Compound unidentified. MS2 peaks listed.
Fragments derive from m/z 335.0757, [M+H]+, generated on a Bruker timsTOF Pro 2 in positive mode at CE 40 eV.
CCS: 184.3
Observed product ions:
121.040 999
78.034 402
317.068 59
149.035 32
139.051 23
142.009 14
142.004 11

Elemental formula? C15H9F3N4O2. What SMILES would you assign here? N#Cc1ccc(NC(=O)c2ccc(C(N)=O)cn2)cc1C(F)(F)F. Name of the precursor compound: N2-[4-cyano-3-(trifluoromethyl)phenyl]pyridine-2,5-dicarboxamide.
